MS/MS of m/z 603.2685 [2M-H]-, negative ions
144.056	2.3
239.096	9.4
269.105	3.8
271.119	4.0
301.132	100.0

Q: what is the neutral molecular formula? C15H18N4O3. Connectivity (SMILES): c1ccc(-c2ncn[nH]2)cc1C(=O)N1CC(OC)CC1CO. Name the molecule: [(2S,4S)-4-methoxy-1-[3-(1H-1,2,4-triazol-5-yl)benzoyl]pyrrolidin-2-yl]methanol. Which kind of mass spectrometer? Bruker timsTOF Pro 2. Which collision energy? 20/40/60 eV combined. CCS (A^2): 233.8.
